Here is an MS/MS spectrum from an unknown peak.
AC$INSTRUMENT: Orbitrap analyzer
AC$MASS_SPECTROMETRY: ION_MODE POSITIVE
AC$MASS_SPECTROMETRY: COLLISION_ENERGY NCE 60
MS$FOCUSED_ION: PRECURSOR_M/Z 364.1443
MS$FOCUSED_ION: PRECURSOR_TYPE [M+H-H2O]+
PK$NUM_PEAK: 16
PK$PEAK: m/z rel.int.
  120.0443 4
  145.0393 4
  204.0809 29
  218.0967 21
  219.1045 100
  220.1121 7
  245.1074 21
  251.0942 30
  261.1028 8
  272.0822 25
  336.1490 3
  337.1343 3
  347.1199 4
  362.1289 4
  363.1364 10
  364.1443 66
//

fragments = 272.0822 C17H10N3O+; 245.1074 C17H13N2+; 219.1045 C16H13N+; 218.0967 C16H12N+; 204.0809 C15H10N+
formula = C24H19N3O2
rdbe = 17
groups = amide; benzene ring; pyridine
name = N-(2-carbamoylphenyl)-2-(4-methylphenyl)quinoline-4-carboxamide
smiles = Cc1ccc(-c2cc(C(=O)Nc3ccccc3C(N)=O)c3ccccc3n2)cc1
